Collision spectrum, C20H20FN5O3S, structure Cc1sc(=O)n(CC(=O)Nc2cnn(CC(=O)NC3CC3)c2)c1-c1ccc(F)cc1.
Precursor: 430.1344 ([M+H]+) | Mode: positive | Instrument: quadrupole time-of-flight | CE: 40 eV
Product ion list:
mass/charge	Abund	assignment
162.0717	30
167.0330	40
194.0441	1000	C10H9FNS+
222.0388	365	C11H9FNOS+
CCS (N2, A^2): 212.7
